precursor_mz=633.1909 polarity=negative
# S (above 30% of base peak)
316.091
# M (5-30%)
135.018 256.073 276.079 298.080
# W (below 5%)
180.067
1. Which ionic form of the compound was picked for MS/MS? [2M-H]-
2. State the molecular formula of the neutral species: C13H14F3N3O3
3. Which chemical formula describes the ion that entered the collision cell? C26H27F6N6O6-
4. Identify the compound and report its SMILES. O=C(NC1CC2CC(C(=O)O)CC21)c1[nH]ncc1C(F)(F)F
5. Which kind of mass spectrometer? Bruker timsTOF Pro 2
6. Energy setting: stepped 20/40/60 eV
7. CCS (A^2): 229.2
